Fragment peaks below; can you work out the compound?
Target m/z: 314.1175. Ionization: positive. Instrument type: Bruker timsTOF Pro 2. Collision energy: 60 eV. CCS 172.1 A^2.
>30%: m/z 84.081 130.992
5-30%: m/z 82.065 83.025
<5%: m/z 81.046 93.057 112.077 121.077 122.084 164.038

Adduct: [M+H]+
Formula: C13H19N3O4S
Smiles: CC1(C(=O)O)CCCN1S(=O)(=O)c1cnn(C2CCC2)c1
